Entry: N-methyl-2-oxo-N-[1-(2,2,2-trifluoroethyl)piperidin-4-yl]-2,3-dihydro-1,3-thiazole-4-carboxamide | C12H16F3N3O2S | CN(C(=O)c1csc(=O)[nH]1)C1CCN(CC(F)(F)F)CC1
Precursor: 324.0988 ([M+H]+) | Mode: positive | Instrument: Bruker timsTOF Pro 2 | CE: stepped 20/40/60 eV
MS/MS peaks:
+++ [above 30% of base peak]: 166.0849. ++ [5-30%]: 110.0217 / 138.0529 / 324.0996. + [below 5%]: 112.0374 / 164.0689.
Collision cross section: 168.9
